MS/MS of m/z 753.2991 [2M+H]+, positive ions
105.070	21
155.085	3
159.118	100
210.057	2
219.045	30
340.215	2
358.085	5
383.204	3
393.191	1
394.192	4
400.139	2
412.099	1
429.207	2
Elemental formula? C19H24N2O4S. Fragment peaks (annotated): 159.118 C12H15+, 105.070 C8H9+. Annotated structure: Cc1cccc(C2(NC(=O)c3coc(S(=O)(=O)N(C)C)c3)CCCC2)c1. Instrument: Bruker timsTOF Pro 2. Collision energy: 60 eV. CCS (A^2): 262.5.
